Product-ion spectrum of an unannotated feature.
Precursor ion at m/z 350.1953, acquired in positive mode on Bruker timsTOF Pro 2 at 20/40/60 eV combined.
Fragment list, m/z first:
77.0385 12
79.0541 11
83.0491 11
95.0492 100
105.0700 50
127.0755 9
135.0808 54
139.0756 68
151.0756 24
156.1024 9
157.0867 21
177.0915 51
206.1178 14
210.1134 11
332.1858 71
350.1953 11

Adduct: [M+H]+
Formula: C19H27NO5
Smiles: C(=O)(O)C(CNC(=O)CCOc1cc(C)ccc1C)C1CCOCC1
